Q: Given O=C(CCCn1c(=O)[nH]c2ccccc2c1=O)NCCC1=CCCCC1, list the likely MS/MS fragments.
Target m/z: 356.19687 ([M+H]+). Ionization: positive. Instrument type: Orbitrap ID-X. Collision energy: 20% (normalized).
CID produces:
67.05411 2 C5H7+
109.10109 7 C8H13+
126.12761 3 C8H16N+
203.08144 4 C11H11N2O2+
231.07642 100 C12H11N2O3+
248.10280 15 C12H14N3O3+
356.19614 29 C20H26N3O3+
